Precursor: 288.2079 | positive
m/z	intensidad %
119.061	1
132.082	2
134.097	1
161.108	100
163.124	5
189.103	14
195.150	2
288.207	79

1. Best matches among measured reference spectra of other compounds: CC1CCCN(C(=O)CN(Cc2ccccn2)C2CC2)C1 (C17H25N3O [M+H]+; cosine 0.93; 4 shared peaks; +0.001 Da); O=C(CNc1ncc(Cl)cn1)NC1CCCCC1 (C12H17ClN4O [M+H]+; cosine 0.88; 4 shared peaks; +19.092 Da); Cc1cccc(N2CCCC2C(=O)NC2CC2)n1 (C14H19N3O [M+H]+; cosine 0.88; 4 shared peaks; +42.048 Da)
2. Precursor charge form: [M+H]+
3. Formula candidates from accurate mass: C17H25N3O (+3.0 ppm), C7H23F2N9O (+4.4 ppm), C12H25F4N3 (+7.5 ppm), C10H22FN9 (+8.4 ppm); 8 CHNOPSFCl formulas within 10 ppm
4. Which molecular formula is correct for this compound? C17H25N3O
5. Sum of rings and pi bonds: 7
6. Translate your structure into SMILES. O=C(CN(Cc1ccccn1)C1CC1)N1CCCCCC1
7. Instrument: Bruker timsTOF Pro 2
8. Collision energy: 20 eV
